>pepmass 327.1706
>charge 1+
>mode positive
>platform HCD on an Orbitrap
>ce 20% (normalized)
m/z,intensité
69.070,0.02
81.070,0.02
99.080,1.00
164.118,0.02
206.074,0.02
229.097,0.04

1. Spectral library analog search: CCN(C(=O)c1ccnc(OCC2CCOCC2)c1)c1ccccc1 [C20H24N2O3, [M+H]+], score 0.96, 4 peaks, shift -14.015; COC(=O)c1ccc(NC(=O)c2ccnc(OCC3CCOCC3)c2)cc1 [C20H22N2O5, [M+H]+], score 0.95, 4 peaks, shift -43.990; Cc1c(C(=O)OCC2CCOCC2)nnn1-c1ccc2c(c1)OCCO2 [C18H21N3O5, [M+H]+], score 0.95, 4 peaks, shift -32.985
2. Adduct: [M+H]+
3. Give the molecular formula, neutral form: C19H22N2O3
4. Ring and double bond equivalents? 10
5. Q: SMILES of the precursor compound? O(CC1CCOCC1)c1ccc(C(=O)N(C)c2ccccc2)cn1
